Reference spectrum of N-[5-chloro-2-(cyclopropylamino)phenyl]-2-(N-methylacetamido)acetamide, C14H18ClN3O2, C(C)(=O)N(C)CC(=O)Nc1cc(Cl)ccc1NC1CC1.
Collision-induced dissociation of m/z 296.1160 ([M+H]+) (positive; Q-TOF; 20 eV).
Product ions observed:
86.061 28
114.055 100
205.053 7
236.096 8
278.106 16
Ion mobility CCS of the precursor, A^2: 165.6
